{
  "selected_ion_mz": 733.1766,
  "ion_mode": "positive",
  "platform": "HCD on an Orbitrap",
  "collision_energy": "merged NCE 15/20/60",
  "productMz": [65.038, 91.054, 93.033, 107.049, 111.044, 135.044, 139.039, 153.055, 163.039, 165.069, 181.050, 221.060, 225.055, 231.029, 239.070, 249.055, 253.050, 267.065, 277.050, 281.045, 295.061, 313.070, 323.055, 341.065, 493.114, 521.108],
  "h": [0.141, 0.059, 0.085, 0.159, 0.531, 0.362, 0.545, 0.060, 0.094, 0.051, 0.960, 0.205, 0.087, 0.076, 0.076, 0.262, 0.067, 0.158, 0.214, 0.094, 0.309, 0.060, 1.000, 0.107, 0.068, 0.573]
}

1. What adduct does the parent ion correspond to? [M+H]+
2. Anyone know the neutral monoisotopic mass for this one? 732.1690
3. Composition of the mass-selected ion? C37H33O16+
4. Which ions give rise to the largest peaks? 521.108 C27H21O11+; 323.055 C18H11O6+; 295.061 C17H11O5+; 249.055 C16H9O3+; 181.050 C9H9O4+; 139.039 C7H7O3+; 135.044 C8H7O2+; 111.044 C6H7O2+
5. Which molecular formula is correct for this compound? C37H32O16
6. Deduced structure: COC(=O)C(Cc1ccc(O)c(O)c1)OC(=O)C1c2c(C=CC(=O)OC(Cc3ccc(O)c(O)c3)C(=O)O)ccc(O)c2OC1c1ccc(O)c(O)c1
7. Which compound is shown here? 9''-Methyl salvianolate B
